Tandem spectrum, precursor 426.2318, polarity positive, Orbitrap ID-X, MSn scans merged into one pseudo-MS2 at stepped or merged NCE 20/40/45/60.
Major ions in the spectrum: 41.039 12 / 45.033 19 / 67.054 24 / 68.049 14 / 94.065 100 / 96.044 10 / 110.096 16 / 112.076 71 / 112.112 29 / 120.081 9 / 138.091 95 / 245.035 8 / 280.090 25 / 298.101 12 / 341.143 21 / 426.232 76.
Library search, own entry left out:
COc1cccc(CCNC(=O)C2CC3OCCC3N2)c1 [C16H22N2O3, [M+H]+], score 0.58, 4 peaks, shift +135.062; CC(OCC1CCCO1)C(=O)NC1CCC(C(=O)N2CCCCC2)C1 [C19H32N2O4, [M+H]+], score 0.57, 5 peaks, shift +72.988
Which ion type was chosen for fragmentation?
[M+H]+
Candidate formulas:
C23H31N5OS (-1.0 ppm), C17H30F3N5O4 (-1.1 ppm), C20H29F2N5O3 (+1.6 ppm), C15H33ClFN9S (-1.6 ppm), C14H30F2N9O2P (+4.0 ppm); 41 CHNOPSFCl formulas within 5 ppm
Formula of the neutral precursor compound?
C23H31N5OS
Functional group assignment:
amide, tertiary amine, benzene ring, piperidine
Molecule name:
1-[3-(PHENYLSULFANYL)PYRAZIN-2-YL]-N-[2-(PIPERIDIN-1-YL)ETHYL]PIPERIDINE-4-CARBOXAMIDE
Write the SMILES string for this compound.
O=C(NCCN1CCCCC1)C1CCN(c2nccnc2Sc2ccccc2)CC1
